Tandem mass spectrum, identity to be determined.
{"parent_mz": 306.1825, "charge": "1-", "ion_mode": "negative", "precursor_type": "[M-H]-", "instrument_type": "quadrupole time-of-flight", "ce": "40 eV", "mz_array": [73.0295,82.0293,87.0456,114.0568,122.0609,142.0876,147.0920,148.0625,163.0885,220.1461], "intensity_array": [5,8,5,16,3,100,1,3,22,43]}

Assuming [M-H]-, what neutral mass results? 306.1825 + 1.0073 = 307.1898 Da.
Q: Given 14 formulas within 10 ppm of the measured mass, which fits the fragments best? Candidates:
C16H25N3O3 +0.6 ppm, 99%
C10H26N7O2P +4.0 ppm, 87%
C14H30NO4P -4.8 ppm, 99%
C15H30ClNO3 -5.4 ppm, 94%
C12H21N9O +9.3 ppm, 90%
Rather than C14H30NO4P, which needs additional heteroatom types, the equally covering C16H25N3O3 is selected (+0.6 ppm, RDBE 6).
What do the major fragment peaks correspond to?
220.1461 C12H18N3O-, loss of C4H6O2
163.0885 C9H11N2O-, loss of C7H13NO2
142.0876 C7H12NO2-, loss of C9H12N2O
114.0568 C5H8NO2-, loss of C11H16N2O
87.0456 C4H7O2-, loss of C12H17N3O
82.0293 C4H4NO-, loss of C12H20N2O2
73.0295 C3H5O2-, loss of C13H19N3O
Fragment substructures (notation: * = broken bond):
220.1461 *N(C(=O)C(C)c1c(C)nn(C)c1C)C1CC1
163.0885 *C(=O)C(C)c1c(C)nn(C)c1C
142.0876 *N(CC(C)C(=O)O)C1CC1
87.0456 *CC(C)C(=O)O
Taken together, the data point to Cc1nn(C)c(C)c1C(C)C(=O)N(CC(C)C(=O)O)C1CC1 (C16H25N3O3).
